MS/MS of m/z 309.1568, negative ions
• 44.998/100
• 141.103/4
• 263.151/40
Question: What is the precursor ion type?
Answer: [M+HCOO]-
Question: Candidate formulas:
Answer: C13H20N4O2 (-0.1 ppm), C13H28OS2 (+1.7 ppm), C8H21ClN8 (+3.1 ppm), C10H21FN4O3 (-4.4 ppm), C12H24O6 (+5.0 ppm)
Question: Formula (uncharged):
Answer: C13H20N4O2
Question: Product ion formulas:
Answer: 263.151 C13H19N4O2-, 141.103 C7H13N2O-
Question: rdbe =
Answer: 6
Question: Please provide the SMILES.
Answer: Cn1cc(CC(=O)NC2(C(N)=O)CCCCC2)cn1
Question: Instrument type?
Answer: Orbitrap ID-X
Question: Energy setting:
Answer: NCE 20
